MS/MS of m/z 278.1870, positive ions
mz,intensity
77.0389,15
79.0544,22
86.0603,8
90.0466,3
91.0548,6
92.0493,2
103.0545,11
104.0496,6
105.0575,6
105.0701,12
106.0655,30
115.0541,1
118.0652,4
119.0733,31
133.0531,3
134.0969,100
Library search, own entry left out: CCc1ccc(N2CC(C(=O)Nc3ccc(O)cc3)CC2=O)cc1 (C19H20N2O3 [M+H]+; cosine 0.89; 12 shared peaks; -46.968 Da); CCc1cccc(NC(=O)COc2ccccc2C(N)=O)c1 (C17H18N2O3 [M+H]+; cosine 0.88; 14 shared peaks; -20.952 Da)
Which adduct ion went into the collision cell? [M+H]+
Formula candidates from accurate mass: C8H23N9S (0.0 ppm), C15H23N3O2 (+2.5 ppm), C14H28ClNO2 (-4.1 ppm), C8H20FN9O (+8.1 ppm); 8 CHNOPSFCl formulas within 10 ppm
State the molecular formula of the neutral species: C15H23N3O2
What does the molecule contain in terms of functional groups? amide; tertiary amine; benzene ring
Resolved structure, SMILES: CCc1cccc(NC(=O)CN(C)CCC(=O)NC)c1
Instrument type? Bruker timsTOF Pro 2
Which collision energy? 60 eV
Collision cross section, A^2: 173.8
